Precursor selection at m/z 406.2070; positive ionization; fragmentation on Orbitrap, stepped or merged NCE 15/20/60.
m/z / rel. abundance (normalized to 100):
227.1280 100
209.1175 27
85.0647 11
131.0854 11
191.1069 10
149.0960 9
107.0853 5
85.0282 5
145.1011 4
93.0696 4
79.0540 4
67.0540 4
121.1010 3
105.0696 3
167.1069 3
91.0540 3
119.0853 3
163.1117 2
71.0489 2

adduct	[M+NH4]+
formula	C18H28O9
smiles	O=C(O)CC1CCC(=O)C1CC=CCCOC1OC(CO)C(O)C(O)C1O
reported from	Solanum tuberosum, Origanum vulgare and others
